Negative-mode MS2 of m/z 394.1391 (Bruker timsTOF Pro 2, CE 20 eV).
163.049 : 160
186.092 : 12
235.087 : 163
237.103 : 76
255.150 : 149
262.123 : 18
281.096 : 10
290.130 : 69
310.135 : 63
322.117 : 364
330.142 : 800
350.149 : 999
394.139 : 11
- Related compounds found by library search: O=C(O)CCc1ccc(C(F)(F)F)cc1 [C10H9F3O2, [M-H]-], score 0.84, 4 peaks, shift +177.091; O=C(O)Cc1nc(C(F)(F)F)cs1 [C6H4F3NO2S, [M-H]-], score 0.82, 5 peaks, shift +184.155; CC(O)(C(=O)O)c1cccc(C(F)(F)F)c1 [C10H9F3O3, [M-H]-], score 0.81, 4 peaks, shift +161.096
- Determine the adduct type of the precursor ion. [M-H]-
- Neutral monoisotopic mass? 395.1457
- What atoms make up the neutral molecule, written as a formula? C19H20F3N3O3
- Write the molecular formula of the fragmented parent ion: C19H19F3N3O3-
- Give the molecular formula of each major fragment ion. 350.149 C18H19F3N3O-, 330.142 C18H18F2N3O-, 322.117 C16H15F3N3O-, 290.130 C18H16N3O-, 163.049 C6H6F3N2-
- Report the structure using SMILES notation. N1(C(=O)c2cnn(CC)c2C(F)(F)F)CCC(C(=O)O)(c2ccccc2)CC1
- Give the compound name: 1-[1-ethyl-5-(trifluoromethyl)-1H-pyrazole-4-carbonyl]-4-phenylpiperidine-4-carboxylic acid
